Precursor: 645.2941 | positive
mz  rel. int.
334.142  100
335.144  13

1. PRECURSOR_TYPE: [2M+Na]+
2. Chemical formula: C19H21NO3
3. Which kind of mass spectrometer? Bruker timsTOF Pro 2
4. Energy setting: 40 eV
5. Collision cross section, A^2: 264.1
